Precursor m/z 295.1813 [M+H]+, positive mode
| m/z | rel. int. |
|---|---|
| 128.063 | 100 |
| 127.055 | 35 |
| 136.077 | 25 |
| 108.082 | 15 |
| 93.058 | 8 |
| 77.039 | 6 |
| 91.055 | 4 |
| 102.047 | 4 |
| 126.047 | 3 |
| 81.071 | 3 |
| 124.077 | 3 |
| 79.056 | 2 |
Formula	C19H22N2O
Fragments	136.077 C8H10NO+, 128.063 C10H8+, 127.055 C10H7+, 108.082 C7H10N+, 93.058 C6H7N+
Smiles	n1cc(C)c(OC)c(C)c1CNC(CC#C)c1ccccc1
Instrument	Bruker timsTOF Pro 2
Collision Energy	60 eV
Ccs	171.1
